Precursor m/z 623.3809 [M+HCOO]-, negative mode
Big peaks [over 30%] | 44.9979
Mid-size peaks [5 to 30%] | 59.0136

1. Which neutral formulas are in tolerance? C32H58ClF2O2P (-0.7 ppm), C33H54O8 (+1.4 ppm), C21H49F3N10O5 (-2.2 ppm), C30H58O8S (-4.4 ppm), C25H55N8O3PS (-4.9 ppm); 78 CHNOPSFCl formulas within 5 ppm
2. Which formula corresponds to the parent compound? C33H54O8
3. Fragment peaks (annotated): 59.0136 C2H3O2-; 44.9979 CHO2-
4. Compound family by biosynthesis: Terpenoids > Steroids > Spirostane steroids
5. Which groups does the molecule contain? alcohol, glycoside, steroid-type tetracycle
6. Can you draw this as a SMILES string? CC1CCC2(OC1)OC1CC3C4CCC5CC(OC6OC(CO)C(O)C(O)C6O)CCC5(C)C4CCC3(C)C1C2C
7. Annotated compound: TIMOSAPONIN A1
8. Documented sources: Anemarrhena asphodeloides, Solanum melongena, Solanum lyratum
9. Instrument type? Orbitrap ID-X
10. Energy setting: NCE 60
